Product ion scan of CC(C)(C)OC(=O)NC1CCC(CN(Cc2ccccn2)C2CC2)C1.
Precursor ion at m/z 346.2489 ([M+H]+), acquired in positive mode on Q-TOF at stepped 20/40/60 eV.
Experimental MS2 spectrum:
<moz>81.0700 92.0499 98.0968 138.1283 149.1079 246.1968 290.1866 346.2495</moz>
<intensity>558 353 353 999 818 569 679 936</intensity>
